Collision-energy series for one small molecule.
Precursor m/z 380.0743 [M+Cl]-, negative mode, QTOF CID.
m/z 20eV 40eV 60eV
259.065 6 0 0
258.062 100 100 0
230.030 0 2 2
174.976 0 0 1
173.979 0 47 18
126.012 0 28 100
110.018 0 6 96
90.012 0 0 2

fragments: 258.062 C11H13FNO3S-
formula: C15H20FNO5S
smiles: CN(C1CCC1)S(=O)(=O)c1ccc(OCCCC(=O)O)c(F)c1
